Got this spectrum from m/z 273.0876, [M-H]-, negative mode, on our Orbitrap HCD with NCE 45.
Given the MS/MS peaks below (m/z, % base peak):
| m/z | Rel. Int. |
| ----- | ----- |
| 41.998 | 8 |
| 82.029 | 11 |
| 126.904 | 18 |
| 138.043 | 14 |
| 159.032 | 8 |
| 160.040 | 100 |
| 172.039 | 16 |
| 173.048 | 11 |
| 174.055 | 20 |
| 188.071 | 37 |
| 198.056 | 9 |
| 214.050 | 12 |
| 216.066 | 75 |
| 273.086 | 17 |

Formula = C14H14N2O4
Smiles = CN1C(=O)CCC(N2Cc3ccc(O)cc3C2=O)C1=O
